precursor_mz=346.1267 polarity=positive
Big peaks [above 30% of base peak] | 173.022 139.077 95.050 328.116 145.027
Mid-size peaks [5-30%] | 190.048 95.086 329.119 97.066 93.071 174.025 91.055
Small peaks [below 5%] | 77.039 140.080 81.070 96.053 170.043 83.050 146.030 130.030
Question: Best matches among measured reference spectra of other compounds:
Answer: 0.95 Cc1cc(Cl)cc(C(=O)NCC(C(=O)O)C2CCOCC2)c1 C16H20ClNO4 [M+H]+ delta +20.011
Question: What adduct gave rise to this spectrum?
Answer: [M+H]+
Question: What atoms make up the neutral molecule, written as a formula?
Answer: C16H18F3NO4
Question: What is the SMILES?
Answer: O=C(NCC(C(=O)O)C1CCOCC1)c1ccccc1C(F)(F)F
Question: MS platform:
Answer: Bruker timsTOF Pro 2
Question: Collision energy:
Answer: 20/40/60 eV combined
Question: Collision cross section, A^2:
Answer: 171.8
